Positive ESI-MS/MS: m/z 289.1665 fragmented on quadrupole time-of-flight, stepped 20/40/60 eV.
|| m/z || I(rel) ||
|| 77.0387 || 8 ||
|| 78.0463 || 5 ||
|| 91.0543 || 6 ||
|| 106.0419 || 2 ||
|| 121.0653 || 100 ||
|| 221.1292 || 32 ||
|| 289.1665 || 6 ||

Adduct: [M+H]+
Neutral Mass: 288.1586
Precursor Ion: C15H21N4O2+
Fragments: 221.1292 C12H17N2O2+, 121.0653 C8H9O+, 77.0387 C6H5+
Diagnostic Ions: 121.0653 = methoxybenzyl, 91.0543 = benzyl/tropylium, 77.0387 = phenyl
Formula: C15H20N4O2
Rdbe: 8
Groups: methoxy; urea; benzene ring; imidazole
Smiles: COc1ccc(CNC(=O)NCCCn2ccnc2)cc1
